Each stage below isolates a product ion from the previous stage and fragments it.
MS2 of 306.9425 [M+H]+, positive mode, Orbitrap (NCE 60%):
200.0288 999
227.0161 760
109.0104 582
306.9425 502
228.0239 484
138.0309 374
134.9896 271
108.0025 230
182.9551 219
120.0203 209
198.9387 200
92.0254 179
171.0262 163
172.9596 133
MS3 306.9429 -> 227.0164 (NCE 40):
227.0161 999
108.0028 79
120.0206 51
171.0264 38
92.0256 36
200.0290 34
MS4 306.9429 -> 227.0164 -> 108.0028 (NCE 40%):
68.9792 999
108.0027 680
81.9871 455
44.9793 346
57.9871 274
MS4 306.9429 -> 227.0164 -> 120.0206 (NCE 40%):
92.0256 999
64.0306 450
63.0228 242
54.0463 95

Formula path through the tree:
C13H8BrO2S+ -(BrH)-> C13H7O2S+
{"formula": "C13H7BrO2S", "smiles": "O=c1cc(-c2cccs2)oc2ccc(Br)cc12"}
